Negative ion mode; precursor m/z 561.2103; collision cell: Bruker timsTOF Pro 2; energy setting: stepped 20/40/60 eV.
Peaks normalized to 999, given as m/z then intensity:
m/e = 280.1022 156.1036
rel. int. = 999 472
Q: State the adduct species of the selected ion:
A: [2M-H]-
Q: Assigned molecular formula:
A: C14H19NO3S
Q: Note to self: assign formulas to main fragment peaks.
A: 280.1022 C14H18NO3S-; 156.1036 C8H14NO2-
Q: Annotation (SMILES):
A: O=C(Cc1ccsc1)NCC1(C(=O)O)CCCCC1
